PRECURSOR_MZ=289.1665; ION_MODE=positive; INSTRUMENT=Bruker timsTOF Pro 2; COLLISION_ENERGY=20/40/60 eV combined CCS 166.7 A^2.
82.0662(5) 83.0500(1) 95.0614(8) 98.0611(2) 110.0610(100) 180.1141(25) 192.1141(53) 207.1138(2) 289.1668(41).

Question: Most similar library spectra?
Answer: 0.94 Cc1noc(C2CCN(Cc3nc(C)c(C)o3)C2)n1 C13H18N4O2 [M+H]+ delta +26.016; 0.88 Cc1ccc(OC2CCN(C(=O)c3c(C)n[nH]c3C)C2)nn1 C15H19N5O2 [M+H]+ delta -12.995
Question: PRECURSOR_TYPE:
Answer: [M+H]+
Question: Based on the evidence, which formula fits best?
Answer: C15H20N4O2
Question: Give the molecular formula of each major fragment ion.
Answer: 192.1141 C10H14N3O+; 180.1141 C9H14N3O+; 110.0610 C6H8NO+; 95.0614 C5H7N2+; 82.0662 C5H8N+
Question: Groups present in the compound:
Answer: tertiary amine; pyrrolidine
Question: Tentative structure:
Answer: Cc1nc(CN2CCC(c3nc(C4CC4)no3)C2)oc1C
